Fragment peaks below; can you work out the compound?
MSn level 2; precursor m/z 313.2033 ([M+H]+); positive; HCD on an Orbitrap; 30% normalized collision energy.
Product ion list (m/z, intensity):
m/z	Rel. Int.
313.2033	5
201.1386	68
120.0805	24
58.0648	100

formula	C18H24N4O
smiles	CC(C)c1noc(CN2CC3CN(c4ccccc4)CC3C2)n1
